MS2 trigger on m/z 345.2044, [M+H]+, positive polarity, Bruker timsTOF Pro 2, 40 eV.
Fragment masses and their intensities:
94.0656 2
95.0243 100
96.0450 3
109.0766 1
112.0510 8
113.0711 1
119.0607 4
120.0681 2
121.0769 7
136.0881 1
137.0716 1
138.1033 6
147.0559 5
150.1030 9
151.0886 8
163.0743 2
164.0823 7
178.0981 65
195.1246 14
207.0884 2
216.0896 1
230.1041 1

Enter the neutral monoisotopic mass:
344.1961
What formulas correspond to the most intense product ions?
195.1246 C9H15N4O+; 178.0981 C9H12N3O+; 95.0243 C4H3N2O+
Calculated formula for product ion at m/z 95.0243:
C4H3N2O+
Assign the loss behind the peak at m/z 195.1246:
C8H10N2O
Formula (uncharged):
C17H24N6O2
Degrees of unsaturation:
9
Common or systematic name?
1-tert-butyl-N-[(2R,3R)-1-methyl-2-(1-methyl-1H-pyrazol-5-yl)-5-oxopyrrolidin-3-yl]-1H-pyrazole-4-carboxamide
Candidate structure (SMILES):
c1cnn(C)c1C1C(NC(=O)c2cnn(C(C)(C)C)c2)CC(=O)N1C
